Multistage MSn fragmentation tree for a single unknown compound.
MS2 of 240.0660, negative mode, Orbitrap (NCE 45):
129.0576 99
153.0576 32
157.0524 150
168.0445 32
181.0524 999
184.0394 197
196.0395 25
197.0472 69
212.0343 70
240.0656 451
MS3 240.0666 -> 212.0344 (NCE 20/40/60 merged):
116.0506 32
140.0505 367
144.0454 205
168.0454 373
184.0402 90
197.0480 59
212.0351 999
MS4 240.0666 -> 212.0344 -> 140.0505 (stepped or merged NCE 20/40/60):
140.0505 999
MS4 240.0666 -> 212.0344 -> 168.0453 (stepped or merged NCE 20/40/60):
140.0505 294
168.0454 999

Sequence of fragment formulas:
C14H10NO3- -(C2H4)-> C12H6NO3- -(CO2)-> C11H6NO-
1. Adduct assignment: [M-H]-
2. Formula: C14H11NO3
3. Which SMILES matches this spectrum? COC(=O)c1cc(O)c2[nH]c3ccccc3c2c1
4. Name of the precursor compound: Clausine E
5. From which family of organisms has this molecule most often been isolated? Rutaceae
